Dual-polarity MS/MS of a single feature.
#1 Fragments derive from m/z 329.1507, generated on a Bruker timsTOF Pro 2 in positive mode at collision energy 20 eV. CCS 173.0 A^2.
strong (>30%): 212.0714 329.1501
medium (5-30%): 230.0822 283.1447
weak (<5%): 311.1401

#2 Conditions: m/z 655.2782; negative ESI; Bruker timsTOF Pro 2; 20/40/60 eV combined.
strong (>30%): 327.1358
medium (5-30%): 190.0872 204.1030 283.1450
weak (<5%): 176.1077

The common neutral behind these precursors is 328.1434 from 329.1507 as [M+H]+, 328.1427 from 655.2782 as [2M-H]-.
1. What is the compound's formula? C18H20N2O4
2. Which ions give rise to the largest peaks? from the [M+H]+ precursor, 283.1447 C17H19N2O2+; 230.0822 C13H12NO3+; 212.0714 C13H10NO2+
3. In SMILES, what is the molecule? CC(C)C(NC(=O)c1cccc(OCc2cccnc2)c1)C(=O)O
